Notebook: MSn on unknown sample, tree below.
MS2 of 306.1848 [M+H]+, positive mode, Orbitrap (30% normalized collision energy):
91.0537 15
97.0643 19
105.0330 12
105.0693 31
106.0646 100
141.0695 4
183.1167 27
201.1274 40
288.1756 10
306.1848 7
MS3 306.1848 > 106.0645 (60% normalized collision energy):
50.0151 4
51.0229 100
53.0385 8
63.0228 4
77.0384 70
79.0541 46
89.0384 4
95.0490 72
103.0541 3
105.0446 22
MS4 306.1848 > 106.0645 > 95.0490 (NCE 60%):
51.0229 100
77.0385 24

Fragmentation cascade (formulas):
C21H24NO+ -(C14H16O)-> C7H8N+
- Neutral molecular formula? C21H23NO
- Structure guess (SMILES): c1cccc(C2NC(c3ccccc3)C3C(=O)CCCC23C)c1
- Structure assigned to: 7a-methyl-1,3-diphenyloctahydro-4H-isoindol-4-one
